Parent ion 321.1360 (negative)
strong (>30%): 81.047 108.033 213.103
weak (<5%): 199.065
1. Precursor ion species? [M-H]-
2. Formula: C18H18N4O2
3. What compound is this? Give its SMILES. c1cc(Oc2ccc(C)c(C)c2)ncc1NC(=O)c1cn[nH]c1C
4. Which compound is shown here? N-[6-(3,4-dimethylphenoxy)pyridin-3-yl]-5-methyl-1H-pyrazole-4-carboxamide
5. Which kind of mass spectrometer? Bruker timsTOF Pro 2
6. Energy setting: 40 eV
7. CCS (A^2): 193.4
